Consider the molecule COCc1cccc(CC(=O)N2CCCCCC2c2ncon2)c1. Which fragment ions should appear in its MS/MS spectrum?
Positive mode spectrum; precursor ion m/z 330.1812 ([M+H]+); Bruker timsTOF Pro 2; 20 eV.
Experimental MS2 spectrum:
[96.0815,0.23] C6H10N+ | [98.0972,1.00] C6H12N+ | [135.0806,0.03] C9H11O+ | [166.0984,0.43] C8H12N3O+ | [168.1137,0.08] C8H14N3O+ | [183.1176,0.04] | [200.1438,0.03] C14H18N+ | [228.1387,0.13] C15H18NO+ | [298.1554,0.34] C17H20N3O2+ | [330.1822,0.02] C18H24N3O3+
CCS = 179.3
